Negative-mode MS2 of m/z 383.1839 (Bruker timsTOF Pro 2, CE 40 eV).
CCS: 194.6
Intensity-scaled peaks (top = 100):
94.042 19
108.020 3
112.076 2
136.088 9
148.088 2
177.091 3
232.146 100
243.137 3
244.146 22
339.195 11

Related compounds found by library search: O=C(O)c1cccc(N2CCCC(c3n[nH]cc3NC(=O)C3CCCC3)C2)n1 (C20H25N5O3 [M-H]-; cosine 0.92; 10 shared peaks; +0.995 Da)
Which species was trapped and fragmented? [M-H]-
Mass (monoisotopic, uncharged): 384.1910
Composition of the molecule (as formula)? C19H24N6O3
Best-matching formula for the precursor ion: C19H23N6O3-
Write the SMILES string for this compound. O=C(O)c1cnc(N2CCCC(c3n[nH]cc3NC(=O)C3CCCC3)C2)cn1
